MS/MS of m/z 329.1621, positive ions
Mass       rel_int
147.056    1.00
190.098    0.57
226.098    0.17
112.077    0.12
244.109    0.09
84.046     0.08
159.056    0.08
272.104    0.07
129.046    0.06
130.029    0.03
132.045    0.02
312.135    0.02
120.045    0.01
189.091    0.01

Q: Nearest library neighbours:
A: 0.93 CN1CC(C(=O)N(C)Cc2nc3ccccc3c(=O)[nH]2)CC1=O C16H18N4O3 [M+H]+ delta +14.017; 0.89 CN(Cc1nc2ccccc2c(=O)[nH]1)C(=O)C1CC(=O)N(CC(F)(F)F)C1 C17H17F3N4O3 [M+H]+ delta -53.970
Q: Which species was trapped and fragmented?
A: [M+H]+
Q: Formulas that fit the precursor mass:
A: C11H22F2N4O5 (-3.1 ppm), C16H28Cl2F2 (+3.7 ppm), C17H20N4O3 (+3.9 ppm), C12H26F2N4S2 (-5.7 ppm), C12H18F2N8O (-7.1 ppm); 43 CHNOPSFCl formulas within 10 ppm
Q: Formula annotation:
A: C17H20N4O3
Q: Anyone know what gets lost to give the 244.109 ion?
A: C4H7NO
Q: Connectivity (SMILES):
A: CCN1CC(C(=O)N(C)Cc2nc3ccccc3c(=O)[nH]2)CC1=O
Q: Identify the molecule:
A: 1-ethyl-N-methyl-5-oxo-N-[(4-oxo-3,4-dihydroquinazolin-2-yl)methyl]pyrrolidine-3-carboxamide
Q: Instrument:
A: Bruker timsTOF Pro 2
Q: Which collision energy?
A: 40 eV
Q: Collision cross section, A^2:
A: 172.0
